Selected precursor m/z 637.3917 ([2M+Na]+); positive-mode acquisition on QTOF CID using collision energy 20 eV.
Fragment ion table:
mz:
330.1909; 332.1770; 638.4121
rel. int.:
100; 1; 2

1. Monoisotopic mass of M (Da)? 307.2008
2. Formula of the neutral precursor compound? C15H25N5O2
3. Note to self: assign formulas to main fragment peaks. 330.1909 C15H25N5NaO2+
